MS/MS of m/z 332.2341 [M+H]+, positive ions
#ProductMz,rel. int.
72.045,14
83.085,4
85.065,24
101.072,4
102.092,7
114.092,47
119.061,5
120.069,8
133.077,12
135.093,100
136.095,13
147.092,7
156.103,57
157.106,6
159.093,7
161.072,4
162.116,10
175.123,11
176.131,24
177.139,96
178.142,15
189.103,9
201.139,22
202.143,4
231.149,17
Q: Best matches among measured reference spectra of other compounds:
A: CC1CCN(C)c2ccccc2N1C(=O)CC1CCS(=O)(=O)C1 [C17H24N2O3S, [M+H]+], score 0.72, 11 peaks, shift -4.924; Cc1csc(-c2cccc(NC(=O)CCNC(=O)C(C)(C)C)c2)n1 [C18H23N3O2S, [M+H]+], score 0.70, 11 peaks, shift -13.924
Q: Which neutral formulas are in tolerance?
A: C16H30FN3O3 (-0.9 ppm), C19H29N3O2 (+2.6 ppm), C16H33N3O2S (-7.6 ppm); 14 CHNOPSFCl formulas within 10 ppm
Q: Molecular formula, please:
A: C19H29N3O2
Q: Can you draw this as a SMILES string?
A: CC1CCN(C)c2ccccc2N1C(=O)CCNC(=O)C(C)(C)C
Q: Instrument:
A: Bruker timsTOF Pro 2
Q: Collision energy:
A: 40 eV
Q: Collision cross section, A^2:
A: 176.1
